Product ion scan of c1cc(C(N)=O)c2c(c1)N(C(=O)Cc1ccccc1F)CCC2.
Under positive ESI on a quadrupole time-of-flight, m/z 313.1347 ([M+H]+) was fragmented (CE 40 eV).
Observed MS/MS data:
(106.0664 100)
(109.0460 67) <C7H6F+>
(128.0531 4)
(132.0809 5) <C9H10N+>
(134.0970 52)
(149.0724 9)
(160.0769 5)
(270.1281 7)
